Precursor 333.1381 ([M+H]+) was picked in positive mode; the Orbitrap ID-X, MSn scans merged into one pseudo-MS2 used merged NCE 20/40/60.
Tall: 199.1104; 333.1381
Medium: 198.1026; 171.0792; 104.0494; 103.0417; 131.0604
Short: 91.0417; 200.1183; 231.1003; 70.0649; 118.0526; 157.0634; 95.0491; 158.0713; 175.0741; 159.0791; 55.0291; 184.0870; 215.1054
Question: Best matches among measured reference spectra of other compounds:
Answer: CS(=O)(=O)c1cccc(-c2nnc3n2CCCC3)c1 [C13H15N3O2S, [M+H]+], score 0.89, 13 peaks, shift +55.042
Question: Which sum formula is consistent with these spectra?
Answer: C16H20N4O2S
Question: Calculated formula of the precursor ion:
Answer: C16H21N4O2S+
Question: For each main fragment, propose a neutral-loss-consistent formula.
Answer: 200.1183 C12H14N3+, 199.1104 C12H13N3+, 198.1026 C12H12N3+, 171.0792 C10H9N3+, 70.0649 C4H8N+
Question: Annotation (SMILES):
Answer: O=S(=O)(c1cccc(-c2nnc3n2CCCC3)c1)N1CCCC1
